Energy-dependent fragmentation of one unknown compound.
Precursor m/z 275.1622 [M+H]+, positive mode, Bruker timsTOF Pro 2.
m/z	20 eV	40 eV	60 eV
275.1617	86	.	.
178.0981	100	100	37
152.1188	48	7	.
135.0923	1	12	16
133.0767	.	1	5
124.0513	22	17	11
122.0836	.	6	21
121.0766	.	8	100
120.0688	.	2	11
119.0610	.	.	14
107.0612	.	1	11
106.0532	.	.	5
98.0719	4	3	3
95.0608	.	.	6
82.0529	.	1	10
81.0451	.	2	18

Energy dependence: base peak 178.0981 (C9H12N3O+) at low CE -> 121.0766 (C7H9N2+) at high CE.
Question: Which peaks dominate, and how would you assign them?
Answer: 178.0981 C9H12N3O+, 152.1188 C8H14N3+, 135.0923 C8H11N2+, 124.0513 C5H6N3O+, 121.0766 C7H9N2+, 120.0688 C7H8N2+, 119.0610 C7H7N2+, 107.0612 C6H7N2+
Question: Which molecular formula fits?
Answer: C13H18N6O
Question: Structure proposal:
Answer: Cn1nccc1NC(=O)NCC1CCn2ccnc2C1
